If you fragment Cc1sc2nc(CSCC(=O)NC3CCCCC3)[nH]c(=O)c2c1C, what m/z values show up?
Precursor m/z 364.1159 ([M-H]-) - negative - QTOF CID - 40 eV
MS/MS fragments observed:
{[193.0441,100.0], [205.0443,6.7], [224.0084,6.6], [330.1290,5.7]}
CCS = 189.1
